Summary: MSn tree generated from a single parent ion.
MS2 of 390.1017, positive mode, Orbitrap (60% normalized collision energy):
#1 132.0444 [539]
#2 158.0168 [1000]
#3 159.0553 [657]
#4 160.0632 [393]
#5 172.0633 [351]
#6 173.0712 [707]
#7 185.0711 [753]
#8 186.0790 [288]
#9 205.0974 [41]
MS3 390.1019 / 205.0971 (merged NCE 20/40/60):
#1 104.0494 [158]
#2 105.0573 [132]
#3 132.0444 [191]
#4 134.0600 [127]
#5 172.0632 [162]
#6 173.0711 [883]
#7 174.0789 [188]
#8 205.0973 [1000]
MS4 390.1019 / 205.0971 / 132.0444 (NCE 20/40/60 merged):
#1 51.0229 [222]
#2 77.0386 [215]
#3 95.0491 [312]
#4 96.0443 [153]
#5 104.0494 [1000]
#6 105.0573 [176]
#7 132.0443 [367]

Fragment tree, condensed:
C19H18ClFN3O3+, minus C8H5ClFNO gives C11H13N2O2+, minus C3H7NO gives C8H6NO+
Question: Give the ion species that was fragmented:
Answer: [M+H]+
Question: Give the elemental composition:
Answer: C19H17ClFN3O3
Question: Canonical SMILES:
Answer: Fc1ccc(N2CCC(Nc3ccc4oc(COC)nc4c3)C2=O)cc1Cl
